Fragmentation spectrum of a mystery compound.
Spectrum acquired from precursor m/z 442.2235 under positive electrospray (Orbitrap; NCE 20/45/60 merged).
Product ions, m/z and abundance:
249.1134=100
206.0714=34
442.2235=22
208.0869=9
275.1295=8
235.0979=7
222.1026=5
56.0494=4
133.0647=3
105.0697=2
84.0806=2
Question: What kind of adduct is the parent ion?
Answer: [M+H]+
Question: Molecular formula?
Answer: C26H27N5O2
Question: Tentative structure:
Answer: OC(COc1ccccc1)CN1CCN(c2nc(-c3cccnc3)nc3ccccc23)CC1
